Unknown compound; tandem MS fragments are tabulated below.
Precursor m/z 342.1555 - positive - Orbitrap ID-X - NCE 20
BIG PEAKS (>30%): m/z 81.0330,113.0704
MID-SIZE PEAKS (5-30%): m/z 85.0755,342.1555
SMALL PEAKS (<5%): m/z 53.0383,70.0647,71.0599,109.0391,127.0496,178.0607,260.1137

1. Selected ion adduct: [M+H]+
2. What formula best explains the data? C17H19N5O3
3. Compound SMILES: Cn1ccc(-c2cc(C(=O)N3CCN(Cc4ccco4)CC3)no2)n1
